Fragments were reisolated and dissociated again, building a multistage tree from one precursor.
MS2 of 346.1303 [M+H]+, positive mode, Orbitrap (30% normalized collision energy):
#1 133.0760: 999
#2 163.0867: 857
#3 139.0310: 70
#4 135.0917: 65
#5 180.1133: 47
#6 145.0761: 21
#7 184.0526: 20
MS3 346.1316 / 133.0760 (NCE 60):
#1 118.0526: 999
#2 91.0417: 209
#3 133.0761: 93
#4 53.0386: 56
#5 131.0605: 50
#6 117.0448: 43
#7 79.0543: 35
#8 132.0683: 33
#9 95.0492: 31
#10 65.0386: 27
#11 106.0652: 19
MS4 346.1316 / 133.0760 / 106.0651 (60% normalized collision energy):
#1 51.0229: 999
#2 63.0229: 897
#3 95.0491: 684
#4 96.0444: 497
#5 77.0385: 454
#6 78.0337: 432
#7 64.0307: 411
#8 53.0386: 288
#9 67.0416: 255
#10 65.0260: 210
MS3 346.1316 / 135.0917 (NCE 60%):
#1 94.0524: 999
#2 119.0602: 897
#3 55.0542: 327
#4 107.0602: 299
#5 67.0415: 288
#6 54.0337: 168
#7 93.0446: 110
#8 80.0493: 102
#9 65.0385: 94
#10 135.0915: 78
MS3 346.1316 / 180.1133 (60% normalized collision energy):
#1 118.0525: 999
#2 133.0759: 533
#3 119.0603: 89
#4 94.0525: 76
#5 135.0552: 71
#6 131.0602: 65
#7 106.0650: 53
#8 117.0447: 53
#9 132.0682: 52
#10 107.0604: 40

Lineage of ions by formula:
C18H21ClN3O2+, minus C10H12ClNO2 gives C8H9N2+, minus CHN gives C7H8N+
C18H21ClN3O2+, minus C10H10ClNO2 gives C8H11N2+
C18H21ClN3O2+, minus C9H7ClO gives C9H14N3O+
{"formula": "C18H20ClN3O2", "smiles": "O=C(CCc1cccc(Cl)c1)NC1(c2ncccn2)CCOCC1"}
